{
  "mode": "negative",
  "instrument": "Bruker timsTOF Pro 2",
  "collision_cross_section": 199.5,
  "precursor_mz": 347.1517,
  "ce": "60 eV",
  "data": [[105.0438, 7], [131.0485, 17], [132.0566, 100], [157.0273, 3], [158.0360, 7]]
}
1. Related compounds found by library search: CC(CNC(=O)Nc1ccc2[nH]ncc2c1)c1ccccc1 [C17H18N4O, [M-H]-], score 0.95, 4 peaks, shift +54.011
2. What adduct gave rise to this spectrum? [M-H]-
3. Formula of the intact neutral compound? C20H20N4O2
4. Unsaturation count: 13
5. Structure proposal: Cc1ccc(CN2C(=O)CCC2C(=O)Nc2cccc3cn[nH]c23)cc1
6. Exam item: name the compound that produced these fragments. N-(1H-indazol-7-yl)-1-[(4-methylphenyl)methyl]-5-oxopyrrolidine-2-carboxamide
